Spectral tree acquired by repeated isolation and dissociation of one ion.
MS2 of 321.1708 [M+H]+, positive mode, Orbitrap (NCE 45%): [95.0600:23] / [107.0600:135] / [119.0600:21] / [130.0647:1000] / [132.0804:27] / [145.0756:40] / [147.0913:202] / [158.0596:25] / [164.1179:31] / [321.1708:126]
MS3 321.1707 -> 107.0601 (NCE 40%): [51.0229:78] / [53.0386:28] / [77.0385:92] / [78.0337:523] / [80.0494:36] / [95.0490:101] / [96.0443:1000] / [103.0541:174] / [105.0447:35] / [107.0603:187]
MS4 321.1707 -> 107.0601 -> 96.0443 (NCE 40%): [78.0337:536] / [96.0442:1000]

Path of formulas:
C19H21N4O+ -(C13H14N2O)-> C6H7N2+
Formula: C19H20N4O
Smiles: O=C(Cn1ccc2ccccc21)NC1CCN(c2ccccn2)C1
